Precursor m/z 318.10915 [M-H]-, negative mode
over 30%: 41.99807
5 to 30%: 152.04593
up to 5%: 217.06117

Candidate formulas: C15H17N3O5 (-1.2 ppm), C15H23ClFNOS (-2.7 ppm), C10H17F4N3O4 (+2.8 ppm); 22 CHNOPSFCl formulas within 5 ppm. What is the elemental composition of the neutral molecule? C15H17N3O5. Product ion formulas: 152.04593 C6H6N3O2-, 41.99807 CNO-. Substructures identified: amide; imide; methoxy; urea; benzene ring; pyrrolidine. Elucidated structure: COc1cc(OC)cc(C(=O)N2CCC3(C2)NC(=O)NC3=O)c1. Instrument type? Orbitrap ID-X. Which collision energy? NCE 60.
